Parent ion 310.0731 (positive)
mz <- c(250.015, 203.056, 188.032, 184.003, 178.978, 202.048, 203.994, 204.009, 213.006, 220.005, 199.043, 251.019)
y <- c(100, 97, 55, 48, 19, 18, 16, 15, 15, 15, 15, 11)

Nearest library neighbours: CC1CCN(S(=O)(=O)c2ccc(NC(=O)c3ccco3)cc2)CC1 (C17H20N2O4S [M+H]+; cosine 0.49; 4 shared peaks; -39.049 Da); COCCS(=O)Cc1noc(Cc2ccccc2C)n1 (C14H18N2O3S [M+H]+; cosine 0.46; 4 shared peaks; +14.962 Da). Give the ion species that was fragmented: [M+H]+. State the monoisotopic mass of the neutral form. 309.0646. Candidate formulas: C12H12ClF4N3 (+0.8 ppm), C8H13F5N3O2P (-2.4 ppm), C12H14F3NO3S (+3.8 ppm), C12H9F2N5O3 (-4.9 ppm), C9H13ClFN5O4 (+5.9 ppm); 56 CHNOPSFCl formulas within 10 ppm. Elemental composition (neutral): C12H14F3NO3S. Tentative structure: CCCS(=O)(=O)N1CCOc2c1cccc2C(F)(F)F. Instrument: Bruker timsTOF Pro 2. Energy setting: 40 eV.
